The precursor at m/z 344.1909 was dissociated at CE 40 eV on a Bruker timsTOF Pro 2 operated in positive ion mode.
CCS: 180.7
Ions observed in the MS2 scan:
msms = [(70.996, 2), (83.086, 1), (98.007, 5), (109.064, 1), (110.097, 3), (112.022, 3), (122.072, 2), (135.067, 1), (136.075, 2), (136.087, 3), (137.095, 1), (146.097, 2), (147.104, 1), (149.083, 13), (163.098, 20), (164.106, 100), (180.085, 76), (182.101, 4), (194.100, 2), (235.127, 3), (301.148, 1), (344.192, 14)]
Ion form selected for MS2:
[M+H]+
Fragment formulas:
235.127 C13H19N2S+; 182.101 C10H16NS+; 180.085 C10H14NS+; 164.106 C8H12N4+; 163.098 C8H11N4+; 149.083 C7H9N4+; 98.007 C4H4NS+
Fragment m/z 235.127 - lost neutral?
C5H7N3
Formula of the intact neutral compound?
C18H25N5S
What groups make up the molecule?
tertiary amine; thiazole
Write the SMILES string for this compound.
c1sc(C2CCCCC2)nc1CN1CCn2c(nnc2C2CC2)C1
